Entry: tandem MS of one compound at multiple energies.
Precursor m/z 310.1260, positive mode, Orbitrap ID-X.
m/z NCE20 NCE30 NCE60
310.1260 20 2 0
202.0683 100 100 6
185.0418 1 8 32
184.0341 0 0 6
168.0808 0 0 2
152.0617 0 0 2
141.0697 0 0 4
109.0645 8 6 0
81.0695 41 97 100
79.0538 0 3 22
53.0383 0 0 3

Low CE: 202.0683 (C12H12NS+) most intense. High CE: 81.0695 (C6H9+) most intense.
{"adduct": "[M+H-H2O]+", "fragments": "202.0683 C12H12NS+, 185.0418 C12H9S+, 81.0695 C6H9+, 79.0538 C6H7+", "formula": "C19H21NO2S", "smiles": "O=C(NCC(O)c1ccc(-c2cccs2)cc1)C1CC=CCC1"}
